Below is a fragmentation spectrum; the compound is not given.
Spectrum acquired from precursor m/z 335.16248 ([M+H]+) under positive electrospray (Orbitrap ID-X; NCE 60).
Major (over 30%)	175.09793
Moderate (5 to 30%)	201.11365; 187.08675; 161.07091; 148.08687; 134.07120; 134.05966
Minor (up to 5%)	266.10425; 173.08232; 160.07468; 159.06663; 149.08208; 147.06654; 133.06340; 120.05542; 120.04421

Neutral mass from [M+H]+: 335.16248 - 1.0073 = 334.1552 Da.
Within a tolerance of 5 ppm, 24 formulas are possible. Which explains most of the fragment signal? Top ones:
C15H19FN6O2 -0.4 ppm, 100%
C16H23N4O2P -2.0 ppm, 100%
C10H20ClFN10 +2.1 ppm, 39%
C17H23ClN4O -2.5 ppm, 100%
C18H18N6O +3.0 ppm, 100%
Equal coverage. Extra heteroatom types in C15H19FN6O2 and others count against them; C18H18N6O stands (+3.0 ppm, RDBE 13).
Sub-formulas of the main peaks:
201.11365 C11H13N4+, loss of C7H6N2O
187.08675 C11H11N2O+, loss of C7H8N4
175.09793 C9H11N4+, loss of C9H8N2O
161.07091 C9H9N2O+, loss of C9H10N4
134.07120 C7H8N3+, loss of C11H11N3O
What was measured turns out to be Cn1c(N2CCN(c3nc4ccccc4o3)CC2)nc2cccnc21, i.e. C18H18N6O.
